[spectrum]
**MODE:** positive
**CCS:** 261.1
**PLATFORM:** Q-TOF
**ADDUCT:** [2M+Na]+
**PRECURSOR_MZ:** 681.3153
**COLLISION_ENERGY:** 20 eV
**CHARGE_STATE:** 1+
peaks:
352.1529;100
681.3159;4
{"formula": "C19H23NO4", "fragments": "352.1529 C19H23NNaO4+"}
